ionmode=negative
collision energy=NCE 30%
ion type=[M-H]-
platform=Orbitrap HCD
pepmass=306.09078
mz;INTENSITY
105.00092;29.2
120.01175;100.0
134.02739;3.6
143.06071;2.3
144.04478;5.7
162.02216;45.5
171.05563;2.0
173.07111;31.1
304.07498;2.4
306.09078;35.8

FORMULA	C14H17N3O3S
GROUPS	alcohol; sulfonamide; benzene ring; pyrazole
NAME	N-{2-hydroxy-2-[4-(1H-pyrazol-1-yl)phenyl]ethyl}cyclopropanesulfonamide
SMILES	O=S(=O)(NCC(O)c1ccc(-n2cccn2)cc1)C1CC1
